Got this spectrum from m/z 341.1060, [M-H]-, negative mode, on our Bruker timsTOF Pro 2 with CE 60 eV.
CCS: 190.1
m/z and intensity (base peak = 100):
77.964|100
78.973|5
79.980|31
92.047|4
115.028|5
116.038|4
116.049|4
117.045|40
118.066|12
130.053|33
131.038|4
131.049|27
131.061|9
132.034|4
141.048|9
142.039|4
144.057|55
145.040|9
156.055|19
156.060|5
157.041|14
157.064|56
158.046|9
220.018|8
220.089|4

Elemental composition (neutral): C17H18N4O2S
Suggested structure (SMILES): c1(N2CCN(c3ccc(S(N)(=O)=O)cc3C#N)CC2)ccccc1
What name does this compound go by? 3-cyano-4-(4-phenylpiperazin-1-yl)benzene-1-sulfonamide
